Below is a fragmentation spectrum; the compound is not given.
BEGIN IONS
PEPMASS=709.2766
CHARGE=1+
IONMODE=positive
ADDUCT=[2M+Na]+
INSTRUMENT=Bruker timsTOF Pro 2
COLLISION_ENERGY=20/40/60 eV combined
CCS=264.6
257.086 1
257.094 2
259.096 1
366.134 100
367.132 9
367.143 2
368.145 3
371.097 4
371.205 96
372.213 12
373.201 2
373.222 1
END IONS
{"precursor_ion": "C34H36F2N10NaO4+", "formula": "C17H18FN5O2", "smiles": "CN1C(=O)CC(CNc2nc3cc(F)ccc3o2)C1c1nccn1C"}
